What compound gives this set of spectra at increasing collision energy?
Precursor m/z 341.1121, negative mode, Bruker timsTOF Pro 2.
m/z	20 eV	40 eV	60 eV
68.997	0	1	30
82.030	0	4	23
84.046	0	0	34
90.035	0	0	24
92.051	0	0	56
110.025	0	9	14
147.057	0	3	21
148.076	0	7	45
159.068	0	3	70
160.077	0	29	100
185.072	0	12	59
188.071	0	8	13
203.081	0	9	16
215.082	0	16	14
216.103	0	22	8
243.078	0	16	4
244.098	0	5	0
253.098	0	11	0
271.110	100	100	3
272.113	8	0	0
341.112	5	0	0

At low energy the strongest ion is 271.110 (C15H15N2O3-), but at high energy 160.077 (C10H10NO-) outgrows it.
State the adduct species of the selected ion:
[M-H]-
Formula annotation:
C16H17F3N2O3
Structural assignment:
c1ccc(NC(=O)C2CC2)cc1C(=O)N1CCC(O)(C(F)(F)F)C1
